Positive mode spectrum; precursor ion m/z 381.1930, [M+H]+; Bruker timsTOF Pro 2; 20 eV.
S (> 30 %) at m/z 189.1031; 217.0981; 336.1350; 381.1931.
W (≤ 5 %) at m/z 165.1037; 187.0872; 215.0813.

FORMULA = C21H24N4O3
SMILES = CCCn1c(=O)n(CC(=O)Nc2cccc(C(=O)N(C)C)c2)c2ccccc21
